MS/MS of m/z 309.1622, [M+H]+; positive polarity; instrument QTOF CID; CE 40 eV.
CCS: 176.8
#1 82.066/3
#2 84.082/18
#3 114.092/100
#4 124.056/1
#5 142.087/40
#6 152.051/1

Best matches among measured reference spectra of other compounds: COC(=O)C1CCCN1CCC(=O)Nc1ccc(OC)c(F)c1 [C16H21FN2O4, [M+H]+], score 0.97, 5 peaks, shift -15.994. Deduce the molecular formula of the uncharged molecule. C16H21FN2O3. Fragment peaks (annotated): 142.087 C7H12NO2+; 114.092 C6H12NO+; 84.082 C5H10N+. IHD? 7. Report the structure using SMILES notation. COC(=O)C1CCCN1CCC(=O)Nc1ccc(C)c(F)c1.
